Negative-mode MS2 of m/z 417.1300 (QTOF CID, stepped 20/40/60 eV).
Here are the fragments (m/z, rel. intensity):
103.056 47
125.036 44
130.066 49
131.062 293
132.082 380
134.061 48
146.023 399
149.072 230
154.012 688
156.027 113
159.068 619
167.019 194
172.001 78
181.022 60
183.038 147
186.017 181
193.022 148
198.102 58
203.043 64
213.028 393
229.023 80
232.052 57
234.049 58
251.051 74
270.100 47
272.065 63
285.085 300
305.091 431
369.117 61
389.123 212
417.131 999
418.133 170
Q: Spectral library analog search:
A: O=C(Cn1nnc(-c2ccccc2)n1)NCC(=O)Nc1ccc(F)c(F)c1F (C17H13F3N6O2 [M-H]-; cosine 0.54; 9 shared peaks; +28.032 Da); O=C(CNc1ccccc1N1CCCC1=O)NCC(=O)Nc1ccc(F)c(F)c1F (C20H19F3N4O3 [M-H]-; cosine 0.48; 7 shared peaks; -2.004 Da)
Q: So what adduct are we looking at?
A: [M-H]-
Q: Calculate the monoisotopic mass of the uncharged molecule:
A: 418.1365
Q: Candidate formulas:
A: C19H17F3N6O2 (+1.8 ppm), C9H24ClF4N8O2P (-2.8 ppm), C10H24Cl2F4N8O (-3.2 ppm), C18H19FN6O5 (-6.7 ppm); 203 CHNOPSFCl formulas within 10 ppm
Q: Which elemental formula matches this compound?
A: C19H17F3N6O2
Q: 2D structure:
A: Cc1ccc(-c2nnn(C(C)C(=O)NCC(=O)Nc3ccc(F)c(F)c3F)n2)cc1
